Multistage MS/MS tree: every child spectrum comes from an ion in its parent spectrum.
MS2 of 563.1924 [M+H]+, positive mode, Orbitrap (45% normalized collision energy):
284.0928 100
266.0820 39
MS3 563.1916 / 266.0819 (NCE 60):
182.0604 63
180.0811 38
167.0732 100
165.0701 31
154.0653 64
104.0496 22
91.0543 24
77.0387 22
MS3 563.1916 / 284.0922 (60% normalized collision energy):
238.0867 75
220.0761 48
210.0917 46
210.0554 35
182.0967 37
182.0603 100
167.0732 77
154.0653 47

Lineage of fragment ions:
C32H27N4O6+, minus C16H15N3O3 gives C16H12NO3+
{"formula": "C32H26N4O6", "smiles": "COc1cc2nccc(Oc3ccc(NC(=O)c4cc5c(n(-c6ccccc6)c4=O)CCCC5=O)nc3)c2cc1OC"}
